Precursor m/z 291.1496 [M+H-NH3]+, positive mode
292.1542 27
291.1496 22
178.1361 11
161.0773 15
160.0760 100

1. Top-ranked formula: C19H21N3O
2. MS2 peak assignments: 160.0760 C10H10NO+
3. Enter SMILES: c12ccccc1C(N)C(NC(=O)c1ccc(C3CC3)nc1C)C2
4. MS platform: Bruker timsTOF Pro 2
5. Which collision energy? 20 eV
6. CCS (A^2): 143.7
